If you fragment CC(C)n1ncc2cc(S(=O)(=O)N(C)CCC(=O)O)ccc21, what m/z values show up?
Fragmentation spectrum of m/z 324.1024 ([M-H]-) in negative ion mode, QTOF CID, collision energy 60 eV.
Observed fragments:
63.9625  91, 74.0047  86, 93.9971  179, 144.0562  999, 145.0661  150, 159.0939  126, 162.9987  286, 252.0837  60
